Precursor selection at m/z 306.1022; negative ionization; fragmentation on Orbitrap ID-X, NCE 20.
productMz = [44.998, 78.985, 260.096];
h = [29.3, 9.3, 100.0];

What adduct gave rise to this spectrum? [M+HCOO]-. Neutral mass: 261.1035. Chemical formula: C11H19NO4S. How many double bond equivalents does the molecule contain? 3. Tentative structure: C1OCC1(CS(C)(=O)=O)C(=O)NC1CCCC1.
